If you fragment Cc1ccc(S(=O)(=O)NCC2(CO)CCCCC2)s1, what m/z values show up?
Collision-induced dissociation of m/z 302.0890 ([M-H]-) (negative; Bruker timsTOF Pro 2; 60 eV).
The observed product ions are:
• 63.962 : 3 O2S-
• 77.966 : 100 NO2S-
• 97.012 : 93 C5H5S-
• 109.066 : 3 C7H9O-
• 111.082 : 6 C7H11O-
• 175.985 : 28 C5H6NO2S2-
